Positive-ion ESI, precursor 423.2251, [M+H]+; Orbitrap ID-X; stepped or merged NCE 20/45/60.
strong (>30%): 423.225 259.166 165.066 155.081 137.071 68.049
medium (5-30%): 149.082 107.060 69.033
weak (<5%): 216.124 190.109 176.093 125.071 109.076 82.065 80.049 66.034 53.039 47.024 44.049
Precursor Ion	C21H27N8O2+
Fragments	259.166 C13H19N6+, 165.066 C8H9N2O2+, 137.071 C7H9N2O+
Formula	C21H26N8O2
Groups	amide; aniline nitrogen; pyrrolidine; pyrimidine
Smiles	CCc1nnc2ccc(N3CC4CN(C(=O)Cn5cnc(C)c(C)c5=O)CC4C3)nn12
